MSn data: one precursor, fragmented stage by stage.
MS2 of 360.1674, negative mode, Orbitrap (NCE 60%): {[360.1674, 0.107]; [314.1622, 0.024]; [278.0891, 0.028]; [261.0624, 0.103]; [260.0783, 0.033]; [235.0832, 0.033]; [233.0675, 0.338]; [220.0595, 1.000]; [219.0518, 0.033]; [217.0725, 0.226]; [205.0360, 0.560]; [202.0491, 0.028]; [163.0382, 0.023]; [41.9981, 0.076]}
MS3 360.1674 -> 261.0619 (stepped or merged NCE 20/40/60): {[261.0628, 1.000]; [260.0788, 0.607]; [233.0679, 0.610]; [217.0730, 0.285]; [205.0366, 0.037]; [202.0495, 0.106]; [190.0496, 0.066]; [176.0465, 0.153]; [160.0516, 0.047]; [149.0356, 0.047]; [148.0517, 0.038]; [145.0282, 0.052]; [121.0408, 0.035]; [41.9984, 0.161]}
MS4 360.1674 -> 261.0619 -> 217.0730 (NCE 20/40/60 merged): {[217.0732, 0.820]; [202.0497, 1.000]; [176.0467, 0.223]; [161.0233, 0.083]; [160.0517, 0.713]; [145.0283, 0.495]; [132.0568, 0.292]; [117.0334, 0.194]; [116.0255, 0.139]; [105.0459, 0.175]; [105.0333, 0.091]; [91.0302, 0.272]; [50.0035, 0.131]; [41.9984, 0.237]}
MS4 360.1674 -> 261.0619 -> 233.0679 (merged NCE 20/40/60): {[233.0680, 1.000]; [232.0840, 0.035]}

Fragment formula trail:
C17H22N5O4- -(C6H13N)-> C11H9N4O4- -(CO2)-> C10H9N4O2-
C17H22N5O4- -(C6H13N)-> C11H9N4O4- -(CO)-> C10H9N4O3-
{"adduct": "[M-H]-", "formula": "C17H23N5O4", "smiles": "n1c(CCC(=O)NC2CCCCC2)c(=O)[nH]c2c1c(=O)n(C)c(=O)n2C", "name": "N-cyclohexyl-3-(7-hydroxy-1,3-dimethyl-2,4-dioxo-1,2,3,4-tetrahydropteridin-6-yl)propanamide"}
